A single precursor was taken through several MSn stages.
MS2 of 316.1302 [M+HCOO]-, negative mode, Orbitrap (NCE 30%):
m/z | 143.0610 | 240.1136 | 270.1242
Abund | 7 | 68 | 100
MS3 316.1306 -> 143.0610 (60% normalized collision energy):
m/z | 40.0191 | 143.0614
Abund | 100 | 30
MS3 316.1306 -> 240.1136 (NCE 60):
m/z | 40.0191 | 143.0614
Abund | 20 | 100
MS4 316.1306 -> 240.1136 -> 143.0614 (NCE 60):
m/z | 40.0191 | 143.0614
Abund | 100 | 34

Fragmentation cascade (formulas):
C16H18N3O4- -(C7H11NO4)-> C9H7N2-
C16H18N3O4- -(C2H4O3)-> C14H14N3O- -(C5H7NO)-> C9H7N2-
{"formula": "C15H17N3O2", "smiles": "CC1(CNC(=O)c2cnc(-c3ccccc3)[nH]2)COC1"}
